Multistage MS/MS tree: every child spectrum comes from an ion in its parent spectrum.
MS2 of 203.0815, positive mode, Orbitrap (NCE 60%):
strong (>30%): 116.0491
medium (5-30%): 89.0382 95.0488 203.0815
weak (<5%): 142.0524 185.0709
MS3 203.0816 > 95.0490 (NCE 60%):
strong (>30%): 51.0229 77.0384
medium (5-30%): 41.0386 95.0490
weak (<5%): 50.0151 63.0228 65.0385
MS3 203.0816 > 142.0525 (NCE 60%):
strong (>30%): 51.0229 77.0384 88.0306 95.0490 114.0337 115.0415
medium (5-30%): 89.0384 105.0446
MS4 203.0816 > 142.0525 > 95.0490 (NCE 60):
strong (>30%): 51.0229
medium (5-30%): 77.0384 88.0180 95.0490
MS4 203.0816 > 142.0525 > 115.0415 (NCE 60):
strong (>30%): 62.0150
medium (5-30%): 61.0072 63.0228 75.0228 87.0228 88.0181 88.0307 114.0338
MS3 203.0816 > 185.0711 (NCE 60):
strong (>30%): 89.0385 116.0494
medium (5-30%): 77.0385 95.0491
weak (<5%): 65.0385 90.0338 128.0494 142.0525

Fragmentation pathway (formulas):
C11H11N2O2+ -(C2H5O2)-> C9H6N2+ -(CHN)-> C8H5N+
C11H11N2O2+ -(H2O)-> C11H9N2O+
1. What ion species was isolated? [M+H]+
2. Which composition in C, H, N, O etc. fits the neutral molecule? C11H10N2O2
3. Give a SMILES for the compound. Cn1nc(C(=O)O)cc1-c1ccccc1
